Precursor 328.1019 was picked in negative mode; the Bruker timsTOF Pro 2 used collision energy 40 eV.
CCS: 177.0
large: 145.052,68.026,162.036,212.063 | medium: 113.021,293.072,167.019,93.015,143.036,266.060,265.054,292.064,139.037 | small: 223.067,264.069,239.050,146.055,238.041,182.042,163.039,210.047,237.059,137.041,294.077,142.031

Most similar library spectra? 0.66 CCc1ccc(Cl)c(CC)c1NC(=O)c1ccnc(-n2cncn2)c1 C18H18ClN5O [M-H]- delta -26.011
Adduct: [M-H]-
Formula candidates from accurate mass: C10H18ClF6N3 (-0.5 ppm), C13H22F3NOS2 (-1.0 ppm), C16H13F2N5O (+1.1 ppm), C18H16FNO4 (+8.6 ppm); 58 CHNOPSFCl formulas within 10 ppm
Predicted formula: C16H13F2N5O
Can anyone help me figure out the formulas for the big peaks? 293.072 C15H8FN5O-, 162.036 C9H5FNO-, 145.052 C7H5N4-, 113.021 C6H3F2-, 68.026 C2H2N3-
Q: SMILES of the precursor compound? CC(NC(=O)c1ccnc(-n2cncn2)c1)c1cc(F)ccc1F
